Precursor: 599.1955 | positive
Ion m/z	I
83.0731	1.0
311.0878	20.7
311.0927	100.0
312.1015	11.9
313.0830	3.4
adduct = [2M+Na]+
neutral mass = 288.1045
formula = C14H16N4OS
smiles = C=CCn1c(C)nnc1SCc1cccc(C(N)=O)c1
instrument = Bruker timsTOF Pro 2
collision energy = 20 eV
ccs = 232.5
